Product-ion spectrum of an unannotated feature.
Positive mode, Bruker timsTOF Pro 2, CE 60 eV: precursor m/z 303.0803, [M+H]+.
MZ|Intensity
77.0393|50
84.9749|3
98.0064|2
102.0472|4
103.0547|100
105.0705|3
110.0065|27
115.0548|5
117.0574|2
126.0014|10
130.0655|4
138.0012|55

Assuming [M+H]+, subtracting the adduct gives 303.0803 - 1.0073 = 302.0730 Da for the neutral.
59 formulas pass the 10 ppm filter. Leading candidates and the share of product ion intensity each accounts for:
C8H14N8OS2 -0.6 ppm, 97%
C15H14N2O3S +1.7 ppm, 100%
C12H15FN2O4S -2.1 ppm, 100%
C10H15ClN6OS +4.5 ppm, 100%
C9H15N6O2PS +5.1 ppm, 100%
Coverage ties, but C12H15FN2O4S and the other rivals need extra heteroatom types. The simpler C15H14N2O3S is right (+1.7 ppm; RDBE 10).
Annotated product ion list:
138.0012 C6H4NOS+, loss of C9H11NO2
130.0655 C9H8N+, loss of C6H7NO3S
126.0014 C5H4NOS+, loss of C10H11NO2
115.0548 C9H7+, loss of C6H8N2O3S
110.0065 C5H4NS+, loss of C10H11NO3
105.0705 C8H9+, loss of C7H6N2O3S
103.0547 C8H7+, loss of C7H8N2O3S
102.0472 C8H6+, loss of C7H9N2O3S
77.0393 C6H5+, loss of C9H10N2O3S; phenyl
Which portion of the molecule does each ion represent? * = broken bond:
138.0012 *CCc1nc(C(*)=O)cs1
126.0014 *Cc1nc(C(*)=O)cs1
110.0065 *CCc1nc(*)cs1
105.0705 *C1Cc2ccccc21
Final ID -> O=C(O)c1csc(CCNC(=O)C2Cc3ccccc32)n1 | C15H14N2O3S
